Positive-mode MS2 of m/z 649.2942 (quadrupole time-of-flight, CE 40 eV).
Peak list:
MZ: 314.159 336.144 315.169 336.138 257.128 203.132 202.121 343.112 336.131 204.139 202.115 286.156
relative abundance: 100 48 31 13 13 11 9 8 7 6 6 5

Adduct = [2M+Na]+
Formula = C16H19N5O2
Groups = amide; benzene ring; piperidine
Smiles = c1cc(CNC(=O)c2c[nH]nn2)ccc1C(=O)N1CCCCC1
Name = N-{[4-(piperidine-1-carbonyl)phenyl]methyl}-1H-1,2,3-triazole-4-carboxamide
